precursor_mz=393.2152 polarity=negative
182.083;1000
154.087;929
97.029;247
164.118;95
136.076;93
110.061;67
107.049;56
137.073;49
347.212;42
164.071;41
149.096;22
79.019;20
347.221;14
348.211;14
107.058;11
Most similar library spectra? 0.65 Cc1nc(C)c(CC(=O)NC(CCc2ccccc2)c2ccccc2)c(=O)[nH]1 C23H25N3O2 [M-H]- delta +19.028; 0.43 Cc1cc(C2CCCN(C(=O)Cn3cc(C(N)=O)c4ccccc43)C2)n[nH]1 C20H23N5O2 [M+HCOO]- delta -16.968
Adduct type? [M+HCOO]-
Exact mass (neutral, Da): 348.2161
Formula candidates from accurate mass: C18H28N4O3 (+2.5 ppm), C13H29ClN8O (+4.9 ppm), C13H28F4N4O2 (+6.2 ppm); 21 CHNOPSFCl formulas within 10 ppm
Provide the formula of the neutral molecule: C18H28N4O3
Determine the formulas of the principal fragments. 182.083 C9H12NO3-, 154.087 C8H12NO2-, 97.029 C5H5O2-
RDB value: 7
What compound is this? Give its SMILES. Cn1cc(NC(=O)NCC2CC3CC2C(O)C3O)c(C2CCCC2)n1
Which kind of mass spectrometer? Bruker timsTOF Pro 2
Which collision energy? 40 eV
CCS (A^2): 200.4
